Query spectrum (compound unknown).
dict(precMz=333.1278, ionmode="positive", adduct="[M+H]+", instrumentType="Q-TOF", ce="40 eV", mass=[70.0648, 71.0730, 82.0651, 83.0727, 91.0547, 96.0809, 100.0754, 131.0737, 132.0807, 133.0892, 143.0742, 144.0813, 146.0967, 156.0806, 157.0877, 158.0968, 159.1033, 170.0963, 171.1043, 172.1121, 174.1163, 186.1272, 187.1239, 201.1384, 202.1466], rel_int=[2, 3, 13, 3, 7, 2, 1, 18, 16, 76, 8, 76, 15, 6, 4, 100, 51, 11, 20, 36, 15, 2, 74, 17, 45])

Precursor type [M+H]+; M(neutral) = 333.1278 - 1.0073 = 332.1205 Da.
Accurate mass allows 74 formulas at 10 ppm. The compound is C17H20N2O3S (+3.2 ppm, 9 rings plus double bonds).
Key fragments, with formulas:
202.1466 C13H18N2+, loss of C4H3O3S
187.1239 C12H15N2+, loss of C5H6O3S
158.0968 C11H12N+, loss of C6H9NO3S
144.0813 C10H10N+, loss of C7H11NO3S
133.0892 C9H11N+, loss of C8H10NO3S
What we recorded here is (4aS,9bR)-5-(furan-2-sulfonyl)-2,8-dimethyl-1H,2H,3H,4H,4aH,5H,9bH-pyrido[4,3-b]indole, with formula C17H20N2O3S and SMILES C12CN(C)CCC1N(S(=O)(=O)c1ccco1)c1ccc(C)cc12.
The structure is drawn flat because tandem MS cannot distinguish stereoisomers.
